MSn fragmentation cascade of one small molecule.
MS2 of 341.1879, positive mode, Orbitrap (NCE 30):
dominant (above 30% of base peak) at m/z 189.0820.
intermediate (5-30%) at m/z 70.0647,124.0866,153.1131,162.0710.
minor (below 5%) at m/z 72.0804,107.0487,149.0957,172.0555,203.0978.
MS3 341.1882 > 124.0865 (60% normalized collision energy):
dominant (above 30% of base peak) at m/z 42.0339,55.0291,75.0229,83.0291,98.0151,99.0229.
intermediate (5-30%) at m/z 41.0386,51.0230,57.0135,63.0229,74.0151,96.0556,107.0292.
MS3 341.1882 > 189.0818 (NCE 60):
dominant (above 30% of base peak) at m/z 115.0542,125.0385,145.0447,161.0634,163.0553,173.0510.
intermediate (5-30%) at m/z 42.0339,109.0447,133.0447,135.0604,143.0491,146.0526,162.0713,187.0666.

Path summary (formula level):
C18H22FN6+ -(C12H12FN3)-> C6H10N3+
C18H22FN6+ -(C7H12N4)-> C11H10FN2+
Question: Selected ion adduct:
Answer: [M+H]+
Question: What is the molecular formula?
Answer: C18H21FN6
Question: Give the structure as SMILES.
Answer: CCn1nc(C)c(CN2CCc3[nH]cnc3C2c2ccc(F)cc2)n1
